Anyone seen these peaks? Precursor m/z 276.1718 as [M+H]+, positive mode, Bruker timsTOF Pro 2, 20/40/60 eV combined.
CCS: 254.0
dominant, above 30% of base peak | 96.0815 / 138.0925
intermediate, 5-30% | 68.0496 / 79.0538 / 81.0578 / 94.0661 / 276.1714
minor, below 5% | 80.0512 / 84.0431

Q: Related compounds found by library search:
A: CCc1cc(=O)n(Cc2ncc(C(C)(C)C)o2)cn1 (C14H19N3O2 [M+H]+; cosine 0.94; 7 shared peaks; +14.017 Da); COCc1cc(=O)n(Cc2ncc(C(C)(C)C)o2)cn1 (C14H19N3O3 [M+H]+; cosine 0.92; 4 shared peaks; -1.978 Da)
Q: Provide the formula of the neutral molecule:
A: C15H21N3O2
Q: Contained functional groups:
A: pyrimidine
Q: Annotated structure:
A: CC(C)(C)c1cnc(Cn2cnc(C(C)C)cc2=O)o1
